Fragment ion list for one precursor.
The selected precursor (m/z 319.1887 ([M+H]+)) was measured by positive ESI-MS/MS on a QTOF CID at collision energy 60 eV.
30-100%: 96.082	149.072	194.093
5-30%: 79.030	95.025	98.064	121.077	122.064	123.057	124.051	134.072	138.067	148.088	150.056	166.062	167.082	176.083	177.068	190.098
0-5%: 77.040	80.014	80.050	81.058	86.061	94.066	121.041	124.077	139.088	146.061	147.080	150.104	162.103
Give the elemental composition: C15H22N6O2
Predicted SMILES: CCOc1cc(N2CCCC(O)(Cc3nncn3C)C2)ncn1
